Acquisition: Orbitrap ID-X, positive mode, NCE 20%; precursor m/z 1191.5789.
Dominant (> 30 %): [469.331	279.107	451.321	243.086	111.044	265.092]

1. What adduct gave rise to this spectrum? [M+H-H2O]+
2. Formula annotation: C57H92O27
3. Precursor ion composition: C57H91O26+
4. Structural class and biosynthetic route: Terpenoids / Triterpenoids
5. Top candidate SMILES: CC1OC(OC2C(OC(=O)C34CCC(C)(C)CC3C3=CCC5C6(C)CC(O)C(OC7OC(CO)C(O)C(O)C7O)C(C)(CO)C6C(O)CC5(C)C3(C)CC4)OCC(O)C2O)C(O)C(O)C1OC1OCC(O)C(OC2OCC(O)(CO)C2O)C1O
6. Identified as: Butyroside A
7. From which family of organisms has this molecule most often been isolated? Sapotaceae
